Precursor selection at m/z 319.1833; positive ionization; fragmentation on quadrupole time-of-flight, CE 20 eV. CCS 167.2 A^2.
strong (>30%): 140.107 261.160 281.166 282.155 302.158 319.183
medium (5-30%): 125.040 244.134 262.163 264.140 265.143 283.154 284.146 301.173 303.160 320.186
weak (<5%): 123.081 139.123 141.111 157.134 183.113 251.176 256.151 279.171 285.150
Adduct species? [M+H]+
Assign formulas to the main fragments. 282.155 C15H20F2N2O+, 281.166 C15H22FN2O2+, 261.160 C15H21N2O2+
m/z 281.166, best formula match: C15H22FN2O2+
Lost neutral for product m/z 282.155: H5O2
Give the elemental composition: C15H24F2N2O3
List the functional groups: amide, alcohol
Candidate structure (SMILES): NC(=O)CC1CCCN(C(=O)C(F)(F)C2(O)CCCC2)CC1
